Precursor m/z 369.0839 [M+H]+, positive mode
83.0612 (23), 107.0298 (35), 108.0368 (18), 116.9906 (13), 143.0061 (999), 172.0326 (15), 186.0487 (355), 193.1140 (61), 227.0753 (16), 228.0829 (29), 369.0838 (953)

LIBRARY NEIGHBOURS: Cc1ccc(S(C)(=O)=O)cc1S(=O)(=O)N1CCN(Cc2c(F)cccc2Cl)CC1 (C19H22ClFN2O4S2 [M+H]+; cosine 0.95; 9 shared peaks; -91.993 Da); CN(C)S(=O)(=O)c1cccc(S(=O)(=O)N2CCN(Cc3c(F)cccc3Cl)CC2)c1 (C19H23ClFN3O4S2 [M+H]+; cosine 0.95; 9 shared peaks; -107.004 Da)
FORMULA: C17H18ClFN2O2S
FRAGMENTS: 193.1140 C11H14FN2+, 186.0487 C9H10ClFN+, 143.0061 C7H5ClF+, 107.0298 C7H4F+
SMILES: O=S(=O)(c1ccccc1)N1CCN(Cc2c(F)cccc2Cl)CC1
INSTRUMENT: Bruker timsTOF Pro 2
COLLISION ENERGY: 20/40/60 eV combined
CCS: 178.2
